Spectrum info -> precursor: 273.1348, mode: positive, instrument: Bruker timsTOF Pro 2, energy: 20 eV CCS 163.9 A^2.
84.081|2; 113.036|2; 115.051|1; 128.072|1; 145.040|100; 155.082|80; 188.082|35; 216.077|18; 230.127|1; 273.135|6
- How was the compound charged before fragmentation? [M+H]+
- Mass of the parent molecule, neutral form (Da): 272.1273
- Anyone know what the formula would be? C14H16N4O2
- Fragment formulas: 216.077 C11H10N3O2+, 188.082 C10H10N3O+, 145.040 C8H5N2O+
- Substructures: amide, benzene ring
- Assigned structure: CN(CC(=O)NC1CC1)c1nc(-c2ccccc2)no1
